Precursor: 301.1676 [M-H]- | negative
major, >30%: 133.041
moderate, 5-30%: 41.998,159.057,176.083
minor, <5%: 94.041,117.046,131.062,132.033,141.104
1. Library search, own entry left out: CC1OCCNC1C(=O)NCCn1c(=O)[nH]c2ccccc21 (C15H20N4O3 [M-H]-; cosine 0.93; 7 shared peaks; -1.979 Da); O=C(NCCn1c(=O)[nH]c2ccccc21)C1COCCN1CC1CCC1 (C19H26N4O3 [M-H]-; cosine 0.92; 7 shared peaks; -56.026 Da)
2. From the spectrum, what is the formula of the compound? C16H22N4O2
3. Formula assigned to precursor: C16H21N4O2-
4. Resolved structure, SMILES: O=C(CCC1CCNC1)NCCn1c(=O)[nH]c2ccccc21
5. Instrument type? Orbitrap ID-X
6. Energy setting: 60% (normalized)
